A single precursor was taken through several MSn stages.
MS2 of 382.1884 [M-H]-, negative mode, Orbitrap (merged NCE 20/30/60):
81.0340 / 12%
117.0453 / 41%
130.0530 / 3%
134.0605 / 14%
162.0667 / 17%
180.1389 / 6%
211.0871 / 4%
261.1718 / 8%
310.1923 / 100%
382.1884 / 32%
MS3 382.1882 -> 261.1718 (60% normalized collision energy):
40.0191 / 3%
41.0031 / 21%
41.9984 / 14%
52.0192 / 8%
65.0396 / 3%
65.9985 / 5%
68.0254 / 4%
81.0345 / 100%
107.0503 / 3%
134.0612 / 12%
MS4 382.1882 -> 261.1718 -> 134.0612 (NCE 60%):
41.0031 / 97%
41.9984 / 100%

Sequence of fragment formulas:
C20H24N5O3- -(C6H3NO2)-> C14H21N4O-
Neutral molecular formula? C20H25N5O3
Structure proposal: CC1CCCN(C(=O)C(Cc2cn(-c3cncc(C(=O)O)c3)nn2)C2CC2)C1
Name: 5-{4-[2-cyclopropyl-3-(3-methylpiperidin-1-yl)-3-oxopropyl]-1H-1,2,3-triazol-1-yl}pyridine-3-carboxylic acid
